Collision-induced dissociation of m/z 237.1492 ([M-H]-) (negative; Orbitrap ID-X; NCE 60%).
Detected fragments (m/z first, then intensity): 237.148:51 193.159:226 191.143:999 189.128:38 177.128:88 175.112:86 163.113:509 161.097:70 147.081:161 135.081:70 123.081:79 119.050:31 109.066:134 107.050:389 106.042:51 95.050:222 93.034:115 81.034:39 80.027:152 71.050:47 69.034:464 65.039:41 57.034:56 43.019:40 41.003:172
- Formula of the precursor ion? C14H21O3-
- Main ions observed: 193.159 C13H21O-, 191.143 C13H19O-, 163.113 C11H15O-, 147.081 C10H11O-, 107.050 C7H7O-, 95.050 C6H7O-, 69.034 C4H5O-, 41.003 C2HO-
- Anyone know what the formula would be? C14H22O3
- Which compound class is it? Hydroxy acids and derivatives / Beta hydroxy acids and derivatives
- Groups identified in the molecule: carboxylic acid, alcohol
- Suggested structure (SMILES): CC1(C)CCCC2(C)C=C(C(=O)O)C(O)CC12
